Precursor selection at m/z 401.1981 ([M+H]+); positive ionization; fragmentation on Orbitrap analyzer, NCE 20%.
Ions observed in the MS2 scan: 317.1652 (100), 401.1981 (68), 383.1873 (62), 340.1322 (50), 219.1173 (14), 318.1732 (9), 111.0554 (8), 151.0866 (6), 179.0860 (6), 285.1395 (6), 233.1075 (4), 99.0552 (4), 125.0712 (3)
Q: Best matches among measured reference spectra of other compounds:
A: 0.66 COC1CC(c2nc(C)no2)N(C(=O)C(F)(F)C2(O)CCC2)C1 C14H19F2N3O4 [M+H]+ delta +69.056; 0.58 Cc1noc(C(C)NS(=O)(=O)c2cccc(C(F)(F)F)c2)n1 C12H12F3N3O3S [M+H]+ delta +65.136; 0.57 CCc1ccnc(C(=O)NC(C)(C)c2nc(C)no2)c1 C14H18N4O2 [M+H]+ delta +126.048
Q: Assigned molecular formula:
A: C24H24N4O2
Q: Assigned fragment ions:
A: 383.1873 C24H23N4O+; 340.1322 C23H18NO2+; 318.1732 C21H22N2O+; 317.1652 C21H21N2O+; 219.1173 C17H15+
Q: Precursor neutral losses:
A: H2O (water) to 383.1873
Q: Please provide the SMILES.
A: Cc1[nH]nc2c1C(c1cc(CO)cc(-c3ccccc3)c1)(C(C)C)C(C#N)=C(N)O2
Q: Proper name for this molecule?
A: SHIN1
